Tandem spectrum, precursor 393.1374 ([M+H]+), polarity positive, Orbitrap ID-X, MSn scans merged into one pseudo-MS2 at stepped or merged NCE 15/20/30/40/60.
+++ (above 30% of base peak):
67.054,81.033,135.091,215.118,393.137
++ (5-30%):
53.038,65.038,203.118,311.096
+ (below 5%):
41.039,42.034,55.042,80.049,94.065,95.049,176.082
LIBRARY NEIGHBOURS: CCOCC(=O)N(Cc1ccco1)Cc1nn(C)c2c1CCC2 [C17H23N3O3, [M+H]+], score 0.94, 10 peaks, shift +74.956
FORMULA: C21H20N4O2S
GROUPS: amide; benzene ring; furan; pyrazole; thiazole
SMILES: Cn1nc(CN(Cc2ccco2)C(=O)c2nc3ccccc3s2)c2c1CCC2
